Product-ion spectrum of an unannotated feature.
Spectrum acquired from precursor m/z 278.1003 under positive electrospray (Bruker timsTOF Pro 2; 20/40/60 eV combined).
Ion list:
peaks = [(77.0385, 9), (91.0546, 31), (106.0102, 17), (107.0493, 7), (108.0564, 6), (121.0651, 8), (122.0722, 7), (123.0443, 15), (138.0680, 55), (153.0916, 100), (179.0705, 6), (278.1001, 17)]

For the [M+H]+ case the neutral comes to 278.1003 - 1.0073 = 277.0930 Da.
24 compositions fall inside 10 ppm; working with C12H14F3NO3 (+1.6 ppm; RDBE 5).
Working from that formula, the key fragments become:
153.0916 C9H13O2+, loss of C3H2F3NO
138.0680 C8H10O2+, loss of C4H5F3NO
121.0651 C8H9O+, loss of C4H6F3NO2
107.0493 C7H7O+, loss of C5H8F3NO2
106.0102 C3H2F2NO+, loss of C9H13FO2
91.0546 C7H7+, loss of C5H8F3NO3
77.0385 C6H5+, loss of C6H10F3NO3; phenyl
The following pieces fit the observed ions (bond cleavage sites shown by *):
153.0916 *c1cc(OC)c(C)c(OC)c1
In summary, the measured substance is COc1cc(C(=O)NCC(F)(F)F)cc(OC)c1C, of composition C12H14F3NO3.
